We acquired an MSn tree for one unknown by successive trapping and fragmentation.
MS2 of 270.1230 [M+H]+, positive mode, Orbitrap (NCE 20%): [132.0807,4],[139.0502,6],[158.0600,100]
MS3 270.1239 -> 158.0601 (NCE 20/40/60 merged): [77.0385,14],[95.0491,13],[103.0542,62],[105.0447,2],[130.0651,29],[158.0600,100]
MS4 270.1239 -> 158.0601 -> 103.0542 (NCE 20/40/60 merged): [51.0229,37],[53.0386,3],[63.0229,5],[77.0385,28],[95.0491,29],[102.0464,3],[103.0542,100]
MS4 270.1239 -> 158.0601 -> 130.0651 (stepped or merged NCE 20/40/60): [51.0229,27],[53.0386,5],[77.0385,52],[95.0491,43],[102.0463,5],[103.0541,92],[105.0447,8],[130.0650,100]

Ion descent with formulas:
C15H16N3O2+ -(C5H8N2O)-> C10H8NO+ -(C2HNO)-> C8H7+
C15H16N3O2+ -(C5H8N2O)-> C10H8NO+ -(CO)-> C9H8N+
{"formula": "C15H15N3O2", "smiles": "Cc1ccc2[nH]c(C(=O)NCc3cc(C)on3)cc2c1"}
